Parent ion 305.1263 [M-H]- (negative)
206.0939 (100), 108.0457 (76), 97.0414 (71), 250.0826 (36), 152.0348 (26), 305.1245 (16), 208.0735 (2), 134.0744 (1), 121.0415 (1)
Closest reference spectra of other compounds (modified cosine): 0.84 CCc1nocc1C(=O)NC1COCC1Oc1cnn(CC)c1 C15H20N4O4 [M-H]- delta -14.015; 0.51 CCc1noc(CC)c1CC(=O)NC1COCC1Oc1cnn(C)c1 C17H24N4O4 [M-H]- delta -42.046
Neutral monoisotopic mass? 306.1328
Candidate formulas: C14H18N4O4 (+2.5 ppm), C15H19FN4S (+7.0 ppm), C14H21ClF2N2O (+8.3 ppm); 28 CHNOPSFCl formulas within 10 ppm
What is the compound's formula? C14H18N4O4
MS2 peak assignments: 152.0348 C7H6NO3-; 108.0457 C6H6NO-; 97.0414 C4H5N2O-
Candidate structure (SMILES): CCc1nocc1C(=O)NC1COCC1Oc1cnn(C)c1
MS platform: Bruker timsTOF Pro 2
Collision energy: 20 eV
Collision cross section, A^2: 167.0
